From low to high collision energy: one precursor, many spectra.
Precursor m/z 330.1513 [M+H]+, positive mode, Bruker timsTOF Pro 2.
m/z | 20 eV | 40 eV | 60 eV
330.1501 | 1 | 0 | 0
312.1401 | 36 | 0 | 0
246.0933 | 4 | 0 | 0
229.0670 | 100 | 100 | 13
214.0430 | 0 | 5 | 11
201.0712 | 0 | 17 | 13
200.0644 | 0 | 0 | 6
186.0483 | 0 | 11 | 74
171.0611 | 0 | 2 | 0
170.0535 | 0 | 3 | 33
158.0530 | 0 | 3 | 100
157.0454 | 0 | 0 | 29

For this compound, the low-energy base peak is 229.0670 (C14H10FO2+) and the high-energy base peak is 158.0530 (C11H7F+).
{"fragments": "312.1401 C19H19FNO2+; 229.0670 C14H10FO2+; 214.0430 C13H7FO2+; 201.0712 C13H10FO+; 186.0483 C12H7FO+; 170.0535 C12H7F+; 158.0530 C11H7F+; 157.0454 C11H6F+", "formula": "C19H20FNO3", "smiles": "COc1ccc(-c2ccc(C(=O)NCC3(CO)CC3)c(F)c2)cc1"}
